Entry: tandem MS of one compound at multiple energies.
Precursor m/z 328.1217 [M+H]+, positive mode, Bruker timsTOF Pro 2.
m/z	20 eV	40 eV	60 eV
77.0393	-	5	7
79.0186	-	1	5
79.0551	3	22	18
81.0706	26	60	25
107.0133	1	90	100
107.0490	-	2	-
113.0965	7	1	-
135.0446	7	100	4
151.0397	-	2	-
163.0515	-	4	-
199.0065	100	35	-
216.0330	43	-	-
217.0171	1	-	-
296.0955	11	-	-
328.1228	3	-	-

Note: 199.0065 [C8H7O4S+] is the top peak at low CE, replaced by 107.0133 [C6H3O2+] once the energy is high.
Major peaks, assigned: 296.0955 C14H18NO4S+, 216.0330 C8H10NO4S+, 199.0065 C8H7O4S+, 135.0446 C8H7O2+, 107.0133 C6H3O2+, 81.0706 C6H9+, 79.0551 C6H7+
Molecular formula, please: C15H21NO5S
Putative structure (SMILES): COC1CCC(NS(=O)(=O)c2cccc3c2OCCO3)CC1
